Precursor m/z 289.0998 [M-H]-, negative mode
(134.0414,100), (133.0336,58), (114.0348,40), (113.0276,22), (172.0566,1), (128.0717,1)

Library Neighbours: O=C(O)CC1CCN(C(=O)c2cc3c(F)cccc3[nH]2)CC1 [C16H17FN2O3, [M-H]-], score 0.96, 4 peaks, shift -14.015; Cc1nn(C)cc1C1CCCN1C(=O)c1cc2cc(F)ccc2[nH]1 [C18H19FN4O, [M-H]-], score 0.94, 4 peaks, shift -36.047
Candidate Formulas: C15H15FN2O3 (+1.4 ppm), C7H20ClFN6OS (-7.3 ppm), C15H15F5 (-8.0 ppm), C8H18N8S2 (-8.6 ppm); 41 CHNOPSFCl formulas within 10 ppm
Formula: C15H15FN2O3
Precursor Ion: C15H14FN2O3-
Fragments: 134.0414 C8H5FN-, 133.0336 C8H4FN-, 114.0348 C8H4N-, 113.0276 C8H3N-
Smiles: O=C(O)C1CCN(C(=O)c2cc3cc(F)ccc3[nH]2)CC1
Instrument: Bruker timsTOF Pro 2
Collision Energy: 60 eV
Ccs: 164.9
